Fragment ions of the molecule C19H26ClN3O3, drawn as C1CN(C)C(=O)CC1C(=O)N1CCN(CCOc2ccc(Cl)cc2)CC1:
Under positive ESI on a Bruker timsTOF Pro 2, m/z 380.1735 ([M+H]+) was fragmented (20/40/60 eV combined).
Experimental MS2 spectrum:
low abundance [<5%]: m/z 94.0659 [C6H8N+]	122.0606 [C7H8NO+]	197.1288 [C10H17N2O2+]	169.0974 [C8H13N2O2+]	183.1133 [C9H15N2O2+]	85.0766 [C4H9N2+]	113.1081 [C6H13N2+]	156.1025 [C8H14NO2+]
less abundant [5-30%]: m/z 112.0761 [C6H10NO+]	241.1108 [C12H18ClN2O+]	84.0815 [C5H10N+]
abundant [>30%]: m/z 380.1743 [C19H27ClN3O3+]	140.0711 [C7H10NO2+]
CCS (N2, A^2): 188.3
